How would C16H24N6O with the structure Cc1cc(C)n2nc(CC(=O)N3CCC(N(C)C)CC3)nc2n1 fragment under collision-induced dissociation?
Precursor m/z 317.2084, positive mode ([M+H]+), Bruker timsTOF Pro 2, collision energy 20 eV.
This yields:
84.081: 0.03
129.139: 0.48
189.078: 0.61
234.135: 0.03
272.151: 0.06
317.209: 1.00
CCS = 172.6
